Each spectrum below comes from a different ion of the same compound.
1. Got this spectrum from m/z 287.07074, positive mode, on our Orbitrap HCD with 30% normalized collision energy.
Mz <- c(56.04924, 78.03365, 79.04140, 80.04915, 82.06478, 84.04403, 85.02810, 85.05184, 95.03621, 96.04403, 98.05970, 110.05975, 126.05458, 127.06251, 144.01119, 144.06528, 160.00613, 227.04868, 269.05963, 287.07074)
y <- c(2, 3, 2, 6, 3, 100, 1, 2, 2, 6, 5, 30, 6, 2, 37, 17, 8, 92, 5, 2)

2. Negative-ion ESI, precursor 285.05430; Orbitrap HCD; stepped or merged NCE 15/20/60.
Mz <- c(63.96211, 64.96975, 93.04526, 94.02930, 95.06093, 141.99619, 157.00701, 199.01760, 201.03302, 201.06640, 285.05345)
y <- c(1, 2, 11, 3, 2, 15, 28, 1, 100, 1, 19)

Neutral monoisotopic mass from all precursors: 286.0635 from 287.07074 as [M+H]+, 286.0616 from 285.05430 as [M-H]-.
formula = C11H14N2O5S
fragments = from the [M+H]+ precursor, 227.04868 C9H11N2O3S+; 144.06528 C6H10NO3+; 144.01119 C5H6NO2S+; 110.05975 C6H8NO+; 84.04403 C4H6NO+
smiles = C1(CC(=O)O)CN(S(=O)(=O)c2cccnc2)CCO1
